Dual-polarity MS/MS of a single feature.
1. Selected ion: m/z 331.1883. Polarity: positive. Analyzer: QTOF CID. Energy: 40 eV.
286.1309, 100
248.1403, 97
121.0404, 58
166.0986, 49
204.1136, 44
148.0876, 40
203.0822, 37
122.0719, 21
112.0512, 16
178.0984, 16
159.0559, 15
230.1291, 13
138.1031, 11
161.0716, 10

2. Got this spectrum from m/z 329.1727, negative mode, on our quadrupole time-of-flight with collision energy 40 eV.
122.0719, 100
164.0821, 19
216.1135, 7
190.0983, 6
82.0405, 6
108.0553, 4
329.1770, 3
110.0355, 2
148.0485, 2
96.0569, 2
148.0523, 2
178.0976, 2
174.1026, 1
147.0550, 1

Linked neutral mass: 330.1810 from 331.1883 as [M+H]+; 330.1800 from 329.1727 as [M-H]-
Formula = C16H22N6O2
Fragments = from the [M-H]- precursor, 216.1135 C12H14N3O-, 190.0983 C10H12N3O-, 164.0821 C8H10N3O-, 122.0719 C6H8N3-, 82.0405 C3H4N3-
Smiles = Cc1n[nH]c(C2CCC(CNc3ccc(C(=O)N(C)C)cn3)O2)n1
